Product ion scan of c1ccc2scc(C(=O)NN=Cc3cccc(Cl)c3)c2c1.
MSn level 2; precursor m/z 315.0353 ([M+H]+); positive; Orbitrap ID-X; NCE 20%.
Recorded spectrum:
MZ=135.026|INT=28.7 [C8H7S+]
MZ=138.010|INT=41.9 [C7H5ClN+]
MZ=160.021|INT=14.3 [C9H6NS+]
MZ=161.006|INT=24.5 [C9H5OS+]
MZ=181.016|INT=30.4 [C8H6ClN2O+]
MZ=297.025|INT=4.6 [C16H10ClN2S+]
MZ=315.036|INT=100.0 [C16H12ClN2OS+]
